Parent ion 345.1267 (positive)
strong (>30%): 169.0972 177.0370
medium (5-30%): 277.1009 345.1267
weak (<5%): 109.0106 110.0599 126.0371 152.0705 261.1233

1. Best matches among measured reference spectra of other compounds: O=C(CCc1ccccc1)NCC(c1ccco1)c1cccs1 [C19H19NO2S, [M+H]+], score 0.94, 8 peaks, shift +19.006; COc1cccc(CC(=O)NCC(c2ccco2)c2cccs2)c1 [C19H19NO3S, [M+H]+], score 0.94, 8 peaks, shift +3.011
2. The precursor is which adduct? [M+H]+
3. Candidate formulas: C18H20N2O3S (-0.1 ppm), C12H26Cl2N4OS (-2.9 ppm), C13H15F3N6O2 (-4.2 ppm); 43 CHNOPSFCl formulas within 5 ppm
4. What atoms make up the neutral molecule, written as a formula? C18H20N2O3S
5. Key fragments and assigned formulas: 277.1009 C14H17N2O2S+; 177.0370 C10H9OS+; 169.0972 C8H13N2O2+
6. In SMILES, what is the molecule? Cc1noc(C)c1CCC(=O)NCC(c1ccsc1)c1ccco1
7. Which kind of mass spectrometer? Orbitrap ID-X
8. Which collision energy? 15% (normalized)
